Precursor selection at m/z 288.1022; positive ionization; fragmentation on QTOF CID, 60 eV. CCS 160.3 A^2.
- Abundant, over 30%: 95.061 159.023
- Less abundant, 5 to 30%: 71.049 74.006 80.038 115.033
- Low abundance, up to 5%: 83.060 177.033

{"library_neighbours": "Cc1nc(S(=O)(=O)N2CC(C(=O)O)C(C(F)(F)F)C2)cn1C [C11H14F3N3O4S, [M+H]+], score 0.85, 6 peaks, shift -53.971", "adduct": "[M+H]+", "neutral_mass": "287.0940", "formula": "C11H17N3O4S", "fragments": "159.023 C5H7N2O2S+; 115.033 C4H7N2S+; 95.061 C5H7N2+; 80.038 C4H4N2+; 71.049 C4H7O+", "smiles": "Cc1nc(S(=O)(=O)NC2(CC(=O)O)CCC2)cn1C"}
